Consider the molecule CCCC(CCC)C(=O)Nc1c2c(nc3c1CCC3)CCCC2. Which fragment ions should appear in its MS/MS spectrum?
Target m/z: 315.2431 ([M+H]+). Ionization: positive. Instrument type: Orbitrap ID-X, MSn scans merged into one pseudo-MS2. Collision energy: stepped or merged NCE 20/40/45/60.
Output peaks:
SHORT, below 5%: [162.0914, 57.0696 [C4H9+], 173.1074 [C11H13N2+]]
MEDIUM, 5-30%: [315.2434 [C20H31N2O+], 190.1227, 134.0964, 187.1231 [C12H15N2+]]
TALL, above 30% of base peak: [189.1387 [C12H17N2+], 161.1073 [C10H13N2+]]
